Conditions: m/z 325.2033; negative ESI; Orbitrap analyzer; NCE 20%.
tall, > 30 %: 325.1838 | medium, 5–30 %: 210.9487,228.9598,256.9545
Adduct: [M-H]-
Candidate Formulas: C19H26N4O (-0.3 ppm), C11H30N6O3S (+1.7 ppm), C12H23FN10 (+4.5 ppm), C16H32F2O2S (+4.5 ppm); 11 CHNOPSFCl formulas within 5 ppm
Formula: C19H26N4O
